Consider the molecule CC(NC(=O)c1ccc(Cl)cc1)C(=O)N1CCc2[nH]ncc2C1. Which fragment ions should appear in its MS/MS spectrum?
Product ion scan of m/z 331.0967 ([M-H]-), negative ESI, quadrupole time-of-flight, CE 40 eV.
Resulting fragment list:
>30%: 93.0460 [C5H5N2-], 111.0005 [C6H4Cl-], 113.0352 [C4H5N2O2-], 122.0719 [C6H8N3-], 225.0428 [C10H10ClN2O2-]
5-30%: 182.0347, 182.0389 [C9H9ClNO-], 208.0160
Ion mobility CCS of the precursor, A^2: 179.2
